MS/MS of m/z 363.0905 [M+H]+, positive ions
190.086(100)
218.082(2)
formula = C18H16ClFN2O3
groups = amide, methoxy, carbamate, benzene ring, aryl fluoride, aryl chloride
smiles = c1cccc2c1C(C(=O)Nc1ccc(F)c(Cl)c1)N(C(=O)OC)CC2
instrument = Orbitrap ID-X
collision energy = NCE 15
